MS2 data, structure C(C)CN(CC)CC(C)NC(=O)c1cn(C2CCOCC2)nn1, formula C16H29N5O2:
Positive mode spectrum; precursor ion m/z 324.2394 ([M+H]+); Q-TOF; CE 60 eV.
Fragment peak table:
x=68.013, rel_int=120, ion=C3H2NO+
x=80.050, rel_int=102, ion=C5H6N+
x=83.049, rel_int=109, ion=C5H7O+
x=86.097, rel_int=1000, ion=C5H12N+
x=94.065, rel_int=135, ion=C6H8N+
x=96.020, rel_int=294, ion=C3H2N3O+
x=100.112, rel_int=185, ion=C6H14N+
x=122.060, rel_int=107, ion=C7H8NO+
x=125.071, rel_int=894, ion=C6H9N2O+
x=128.144, rel_int=285, ion=C8H18N+
x=137.071, rel_int=103, ion=C7H9N2O+
x=153.077, rel_int=135, ion=C6H9N4O+
CCS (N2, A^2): 187.1
